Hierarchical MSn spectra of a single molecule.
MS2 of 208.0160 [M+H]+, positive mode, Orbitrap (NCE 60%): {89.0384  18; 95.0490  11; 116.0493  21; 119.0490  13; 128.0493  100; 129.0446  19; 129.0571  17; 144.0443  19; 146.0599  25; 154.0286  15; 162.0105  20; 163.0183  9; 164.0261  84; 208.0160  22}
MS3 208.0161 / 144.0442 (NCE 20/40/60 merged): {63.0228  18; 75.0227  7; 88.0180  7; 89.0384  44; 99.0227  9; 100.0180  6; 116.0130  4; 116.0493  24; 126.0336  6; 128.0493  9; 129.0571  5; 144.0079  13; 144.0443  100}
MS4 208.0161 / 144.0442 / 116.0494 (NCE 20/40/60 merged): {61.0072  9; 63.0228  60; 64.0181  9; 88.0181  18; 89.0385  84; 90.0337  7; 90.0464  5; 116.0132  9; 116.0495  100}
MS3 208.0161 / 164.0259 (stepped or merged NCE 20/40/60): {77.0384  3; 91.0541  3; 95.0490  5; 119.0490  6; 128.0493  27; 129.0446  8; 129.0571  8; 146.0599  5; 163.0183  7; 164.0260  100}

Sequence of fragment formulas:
C10H7ClNO2+, minus CHClO gives C9H6NO+, minus CO gives C8H6N+
C10H7ClNO2+, minus CO2 gives C9H7ClN+
Formula	C10H6ClNO2
Smiles	O=C(O)c1ccc(Cl)c2ncccc12
